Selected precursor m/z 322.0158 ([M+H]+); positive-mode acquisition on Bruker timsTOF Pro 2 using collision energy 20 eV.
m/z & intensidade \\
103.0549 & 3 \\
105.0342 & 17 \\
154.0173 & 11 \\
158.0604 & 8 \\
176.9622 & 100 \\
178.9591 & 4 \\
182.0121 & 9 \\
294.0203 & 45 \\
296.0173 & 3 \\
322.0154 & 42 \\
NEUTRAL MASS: 321.0072
PRECURSOR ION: C14H10Cl2N3O2+
FRAGMENTS: 294.0203 C13H10Cl2N3O+, 182.0121 C7H5ClN3O+, 176.9622 C5H3Cl2N2O+, 158.0604 C10H8NO+
NEUTRAL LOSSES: CO (carbon monoxide) to 294.0203
FORMULA: C14H9Cl2N3O2
RDBE: 11
GROUPS: benzene ring, aryl chloride
SMILES: Clc1cnn(Cc2cc(-c3ccccc3)on2)c(=O)c1Cl
